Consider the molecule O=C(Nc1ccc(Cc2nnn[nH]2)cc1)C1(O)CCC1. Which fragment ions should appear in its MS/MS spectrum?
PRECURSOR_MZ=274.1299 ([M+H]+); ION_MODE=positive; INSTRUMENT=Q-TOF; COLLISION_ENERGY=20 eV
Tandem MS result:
strong (>30%): 106.066 [C7H8N+] 186.092 [C12H12NO+] 204.103 [C12H14NO2+]
medium (5-30%): 176.094 [C8H10N5+] 228.114 256.120 [C13H14N5O+] 274.131 [C13H16N5O2+]
weak (<5%): 228.089 [C11H10N5O+]
CCS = 170.9
